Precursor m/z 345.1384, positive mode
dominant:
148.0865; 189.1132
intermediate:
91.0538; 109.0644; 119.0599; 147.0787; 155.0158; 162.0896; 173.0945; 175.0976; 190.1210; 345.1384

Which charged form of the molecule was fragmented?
[M+H]+
Give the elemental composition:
C17H20N4O2S
Which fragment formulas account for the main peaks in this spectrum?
189.1132 C10H13N4+, 173.0945 C10H11N3+, 148.0865 C8H10N3+
Please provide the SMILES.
Cc1cccc(S(=O)(=O)NCCCc2cnc3cc(C)nn3c2)c1
Instrument:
Orbitrap ID-X
Energy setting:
NCE 45
